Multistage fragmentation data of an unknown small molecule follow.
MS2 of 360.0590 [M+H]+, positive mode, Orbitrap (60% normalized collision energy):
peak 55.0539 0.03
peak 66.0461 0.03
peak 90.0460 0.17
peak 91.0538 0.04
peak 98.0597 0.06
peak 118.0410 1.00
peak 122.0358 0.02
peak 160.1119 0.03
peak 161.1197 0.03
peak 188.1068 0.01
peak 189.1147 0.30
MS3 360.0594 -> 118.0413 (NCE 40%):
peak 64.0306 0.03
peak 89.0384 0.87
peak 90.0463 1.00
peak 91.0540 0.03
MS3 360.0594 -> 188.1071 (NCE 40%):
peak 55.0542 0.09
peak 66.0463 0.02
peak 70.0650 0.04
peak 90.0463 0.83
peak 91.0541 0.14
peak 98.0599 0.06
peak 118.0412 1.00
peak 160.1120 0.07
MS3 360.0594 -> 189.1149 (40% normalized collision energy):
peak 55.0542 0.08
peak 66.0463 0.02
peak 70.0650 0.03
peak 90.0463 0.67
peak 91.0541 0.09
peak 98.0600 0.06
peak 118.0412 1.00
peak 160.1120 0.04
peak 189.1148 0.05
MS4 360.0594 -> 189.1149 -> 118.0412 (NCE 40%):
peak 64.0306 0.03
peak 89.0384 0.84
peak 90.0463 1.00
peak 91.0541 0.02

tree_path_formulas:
C18H19BrNO2+ -(C10H13BrNO)-> C8H6O+
C18H19BrNO2+ -(C6H5BrO)-> C12H14NO+
C18H19BrNO2+ -(C6H4BrO)-> C12H15NO+ -(C4H9N)-> C8H6O+
{"formula": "C18H18BrNO2", "smiles": "O=C(c1ccc(COc2ccc(Br)cc2)cc1)N1CCCC1", "name": "1-{4-[(4-bromophenoxy)methyl]benzoyl}pyrrolidine"}
